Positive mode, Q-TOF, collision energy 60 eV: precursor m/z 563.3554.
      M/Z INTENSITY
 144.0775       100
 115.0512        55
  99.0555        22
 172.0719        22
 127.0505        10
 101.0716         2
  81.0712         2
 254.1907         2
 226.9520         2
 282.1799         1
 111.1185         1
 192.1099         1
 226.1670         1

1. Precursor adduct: [2M+H]+
2. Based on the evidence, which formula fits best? C14H23N3O3
3. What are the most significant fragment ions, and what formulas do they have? 144.0775 C5H10N3O2+; 115.0512 C4H7N2O2+; 99.0555 C4H7N2O+
4. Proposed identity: N-(4-methylcycloheptyl)-2-oxo-2-(3-oxopiperazin-1-yl)acetamide
5. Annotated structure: CC1CCCC(NC(=O)C(=O)N2CCNC(=O)C2)CC1
